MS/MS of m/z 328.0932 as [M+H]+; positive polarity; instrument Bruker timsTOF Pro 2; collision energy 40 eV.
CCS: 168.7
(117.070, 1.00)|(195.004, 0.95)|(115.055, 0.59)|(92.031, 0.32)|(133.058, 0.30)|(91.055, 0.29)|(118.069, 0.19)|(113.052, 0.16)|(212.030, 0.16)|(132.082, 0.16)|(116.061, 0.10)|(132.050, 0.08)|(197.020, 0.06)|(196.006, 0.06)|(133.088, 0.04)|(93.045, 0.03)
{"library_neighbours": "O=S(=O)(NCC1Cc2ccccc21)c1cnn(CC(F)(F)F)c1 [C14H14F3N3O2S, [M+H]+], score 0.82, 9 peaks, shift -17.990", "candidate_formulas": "C14H15F2N3O2S (+1.9 ppm), C10H14N7O4P (+4.4 ppm), C8H18ClN7O3S (-6.5 ppm), C16H14ClN5O (-8.5 ppm); 68 CHNOPSFCl formulas within 10 ppm", "formula": "C14H15F2N3O2S", "precursor_ion": "C14H16F2N3O2S+", "smiles": "O=S(=O)(NCC1Cc2ccccc21)c1cnn(CC(F)F)c1"}
